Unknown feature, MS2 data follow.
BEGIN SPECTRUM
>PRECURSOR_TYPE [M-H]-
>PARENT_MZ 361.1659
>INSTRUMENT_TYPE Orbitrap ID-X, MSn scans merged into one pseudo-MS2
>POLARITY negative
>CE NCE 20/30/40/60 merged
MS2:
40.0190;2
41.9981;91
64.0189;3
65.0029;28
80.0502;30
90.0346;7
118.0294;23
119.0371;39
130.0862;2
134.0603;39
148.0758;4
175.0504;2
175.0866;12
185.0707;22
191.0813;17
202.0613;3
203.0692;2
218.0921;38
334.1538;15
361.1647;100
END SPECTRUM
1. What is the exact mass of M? 362.1743
2. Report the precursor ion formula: C21H21N4O2-
3. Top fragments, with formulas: 218.0921 C11H12N3O2-, 191.0813 C10H11N2O2-, 185.0707 C11H9N2O-, 118.0294 C7H4NO-, 41.9981 CNO-
4. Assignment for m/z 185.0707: C11H9N2O-
5. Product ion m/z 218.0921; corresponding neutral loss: C10H9N
6. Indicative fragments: 41.9981 = cyanate
7. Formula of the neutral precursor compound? C21H22N4O2
8. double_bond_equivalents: 13
9. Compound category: Indoles and derivatives / Indoles
10. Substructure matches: amide; benzene ring; pyridine; indole
11. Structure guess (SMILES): c1cccc2[nH]cc(CCNC(=O)c3cc(C(C)C)nc4onc(C)c34)c12
